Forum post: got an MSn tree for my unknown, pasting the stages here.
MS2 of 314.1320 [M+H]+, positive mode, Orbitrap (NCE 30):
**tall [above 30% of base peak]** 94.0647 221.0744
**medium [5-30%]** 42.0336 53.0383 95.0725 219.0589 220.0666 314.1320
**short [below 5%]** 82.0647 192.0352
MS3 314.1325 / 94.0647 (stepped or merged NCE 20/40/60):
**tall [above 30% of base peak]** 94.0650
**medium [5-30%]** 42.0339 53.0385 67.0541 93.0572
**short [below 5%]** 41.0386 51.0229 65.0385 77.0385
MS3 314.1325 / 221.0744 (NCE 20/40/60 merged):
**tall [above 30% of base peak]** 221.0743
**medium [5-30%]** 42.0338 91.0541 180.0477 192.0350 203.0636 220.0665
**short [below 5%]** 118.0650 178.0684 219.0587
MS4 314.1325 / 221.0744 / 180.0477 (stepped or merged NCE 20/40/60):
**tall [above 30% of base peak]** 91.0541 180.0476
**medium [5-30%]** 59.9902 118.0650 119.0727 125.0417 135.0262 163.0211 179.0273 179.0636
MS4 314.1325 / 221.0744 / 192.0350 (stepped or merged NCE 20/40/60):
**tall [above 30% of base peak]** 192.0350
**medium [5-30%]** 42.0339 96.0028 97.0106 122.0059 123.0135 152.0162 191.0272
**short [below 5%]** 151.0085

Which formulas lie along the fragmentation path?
C17H20N3OS+, minus C11H12N2OS gives C6H8N+
C17H20N3OS+, minus C6H7N gives C11H13N2OS+, minus C2H3N gives C9H10NOS+
C17H20N3OS+, minus C6H7N gives C11H13N2OS+, minus C2H5 gives C9H8N2OS+
What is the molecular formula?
C17H19N3OS
Which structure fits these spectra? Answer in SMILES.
Cc1ccc(C)n1-n1c(C)nc2sc3c(c2c1=O)CCCC3
